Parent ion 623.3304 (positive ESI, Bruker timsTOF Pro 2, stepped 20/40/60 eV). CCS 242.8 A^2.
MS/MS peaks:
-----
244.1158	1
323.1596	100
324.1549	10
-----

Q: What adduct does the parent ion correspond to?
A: [2M+Na]+
Q: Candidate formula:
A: C15H20N6O
Q: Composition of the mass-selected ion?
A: C30H40N12NaO2+
Q: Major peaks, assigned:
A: 323.1596 C15H20N6NaO+
Q: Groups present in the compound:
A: amide; pyrrolidine; pyrazole
Q: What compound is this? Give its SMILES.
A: Cc1[nH]ncc1C(=O)N1CCCC1c1ccc(N(C)C)nn1
